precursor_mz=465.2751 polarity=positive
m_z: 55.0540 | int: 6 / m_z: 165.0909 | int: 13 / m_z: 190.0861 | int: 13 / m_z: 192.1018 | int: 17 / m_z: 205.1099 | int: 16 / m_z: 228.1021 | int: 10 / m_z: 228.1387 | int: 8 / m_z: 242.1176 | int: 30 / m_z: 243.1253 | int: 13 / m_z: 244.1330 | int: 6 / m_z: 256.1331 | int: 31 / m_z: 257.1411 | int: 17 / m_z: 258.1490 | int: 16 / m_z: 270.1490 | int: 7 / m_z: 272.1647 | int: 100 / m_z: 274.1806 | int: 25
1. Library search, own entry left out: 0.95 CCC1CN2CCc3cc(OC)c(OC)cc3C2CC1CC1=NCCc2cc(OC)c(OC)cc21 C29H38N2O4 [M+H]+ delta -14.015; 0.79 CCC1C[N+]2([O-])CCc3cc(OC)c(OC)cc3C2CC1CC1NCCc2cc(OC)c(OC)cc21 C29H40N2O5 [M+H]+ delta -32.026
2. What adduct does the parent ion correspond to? [M+H]+
3. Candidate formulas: C28H42ClFS (-0.3 ppm), C28H36N2O4 (+0.7 ppm), C26H38F2N2OS (+1.1 ppm); 54 CHNOPSFCl formulas within 5 ppm
4. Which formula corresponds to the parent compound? C28H36N2O4
5. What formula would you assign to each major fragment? 274.1806 C17H24NO2+; 272.1647 C17H22NO2+; 257.1411 C16H19NO2+; 256.1331 C16H18NO2+; 242.1176 C15H16NO2+
6. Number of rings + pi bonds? 12
7. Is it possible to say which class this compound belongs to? Alkaloids and derivatives > Emetine alkaloids
8. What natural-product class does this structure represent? Alkaloids / Tyrosine alkaloids / Isoquinoline alkaloids
9. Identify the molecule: Psychotrine
10. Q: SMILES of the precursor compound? CCC1CN2CCc3cc(OC)c(OC)cc3C2CC1CC1=NCCc2cc(O)c(OC)cc21
11. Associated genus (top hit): Alangium
12. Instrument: Orbitrap ID-X
13. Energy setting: 60% (normalized)
